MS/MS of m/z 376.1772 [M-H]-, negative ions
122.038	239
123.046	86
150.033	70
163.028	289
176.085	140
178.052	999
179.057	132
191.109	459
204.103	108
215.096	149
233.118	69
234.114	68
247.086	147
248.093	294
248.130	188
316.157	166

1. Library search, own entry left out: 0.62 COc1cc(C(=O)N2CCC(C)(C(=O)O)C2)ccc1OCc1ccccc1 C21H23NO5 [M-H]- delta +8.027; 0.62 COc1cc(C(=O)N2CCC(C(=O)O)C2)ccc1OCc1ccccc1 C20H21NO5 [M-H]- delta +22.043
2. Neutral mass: 377.1838
3. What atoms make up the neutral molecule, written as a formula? C20H27NO6
4. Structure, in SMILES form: C1CC(N(CC(=O)O)C(=O)c2ccc(OC3CCCC3)c(OC)c2)CCO1
5. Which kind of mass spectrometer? Bruker timsTOF Pro 2
6. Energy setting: 40 eV
7. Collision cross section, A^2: 199.2
